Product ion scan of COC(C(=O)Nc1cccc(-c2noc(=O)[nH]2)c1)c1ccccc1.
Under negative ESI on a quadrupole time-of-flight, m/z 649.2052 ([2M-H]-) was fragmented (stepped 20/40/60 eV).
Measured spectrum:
strong (>30%): 324.1004
medium (5-30%): 202.0257 281.0946
weak (<5%): 158.0362
